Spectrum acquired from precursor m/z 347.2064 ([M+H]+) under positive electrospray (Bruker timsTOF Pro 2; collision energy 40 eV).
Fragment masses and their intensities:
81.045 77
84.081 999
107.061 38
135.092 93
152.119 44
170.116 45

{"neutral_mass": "346.1980", "precursor_ion": "C16H26F3N4O+", "fragments": "170.116 C7H15F3N+, 152.119 C8H14N3+, 135.092 C8H11N2+, 107.061 C6H7N2+, 84.081 C5H10N+", "diagnostic_ions": "84.081 = tetrahydropyridinium (piperidine type)", "formula": "C16H25F3N4O", "rdbe": "5", "groups": "urea; piperidine; pyrazole; trifluoromethyl", "name": "2-(1H-pyrazol-4-yl)-N-(1,1,1-trifluoro-4,4-dimethylpentan-2-yl)piperidine-1-carboxamide", "smiles": "CC(C)(C)CC(NC(=O)N1CCCCC1c1cn[nH]c1)C(F)(F)F"}
